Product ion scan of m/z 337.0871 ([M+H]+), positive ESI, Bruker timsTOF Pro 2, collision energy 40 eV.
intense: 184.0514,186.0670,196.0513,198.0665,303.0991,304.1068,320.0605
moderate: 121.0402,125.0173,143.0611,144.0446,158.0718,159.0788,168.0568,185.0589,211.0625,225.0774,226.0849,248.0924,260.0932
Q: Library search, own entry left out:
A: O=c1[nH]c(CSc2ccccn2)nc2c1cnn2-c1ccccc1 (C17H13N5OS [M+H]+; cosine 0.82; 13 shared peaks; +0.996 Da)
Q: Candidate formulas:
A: C12H15ClF2N4O3 (-0.7 ppm), C16H12N6OS (+1.5 ppm), C15H23Cl2O2P (-4.3 ppm); 104 CHNOPSFCl formulas within 10 ppm
Q: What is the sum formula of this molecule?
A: C16H12N6OS
Q: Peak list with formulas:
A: 320.0605 C16H10N5OS+; 226.0849 C12H10N4O+; 196.0513 C11H6N3O+
Q: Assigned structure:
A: O=c1[nH]c(CSc2ncccn2)nc2c1cnn2-c1ccccc1
Q: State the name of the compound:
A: 1-phenyl-6-[(pyrimidin-2-ylsulfanyl)methyl]-1H,4H,5H-pyrazolo[3,4-d]pyrimidin-4-one
